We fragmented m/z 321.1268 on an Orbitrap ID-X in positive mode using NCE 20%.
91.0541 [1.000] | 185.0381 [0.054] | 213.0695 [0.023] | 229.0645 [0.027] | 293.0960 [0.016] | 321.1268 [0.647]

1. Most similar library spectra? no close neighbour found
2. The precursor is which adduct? [M+H]+
3. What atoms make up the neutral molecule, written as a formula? C16H20N2O3S
4. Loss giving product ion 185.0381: C9H12O
5. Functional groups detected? ester, benzene ring, thiazole
6. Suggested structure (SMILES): CCOC(=O)c1sc(NCCOCc2ccccc2)nc1C
